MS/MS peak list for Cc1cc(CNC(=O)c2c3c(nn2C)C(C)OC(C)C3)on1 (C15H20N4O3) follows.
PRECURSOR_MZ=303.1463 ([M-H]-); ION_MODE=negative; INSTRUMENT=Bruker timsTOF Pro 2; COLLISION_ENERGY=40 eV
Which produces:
strong (>30%): 96.008
medium (5-30%): 68.997 107.059 121.077 [C7H9N2-] 132.056 [C7H6N3-] 165.102 [C9H13N2O-] 170.074 214.062 [C11H8N3O2-]
CCS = 186.9
